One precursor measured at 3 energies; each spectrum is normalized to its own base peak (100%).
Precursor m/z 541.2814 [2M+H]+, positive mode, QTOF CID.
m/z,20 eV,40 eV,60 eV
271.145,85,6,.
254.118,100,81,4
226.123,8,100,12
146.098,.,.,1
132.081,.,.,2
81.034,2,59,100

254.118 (C16H16NO2+) dominates at low energy and 81.034 (C5H5O+) at high energy.
Q: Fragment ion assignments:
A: 271.145 C16H19N2O2+; 254.118 C16H16NO2+; 226.123 C15H16NO+; 81.034 C5H5O+
Q: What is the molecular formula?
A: C16H18N2O2
Q: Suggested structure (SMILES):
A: CC1c2ccccc2CCN1C(=O)c1ccc(CN)o1
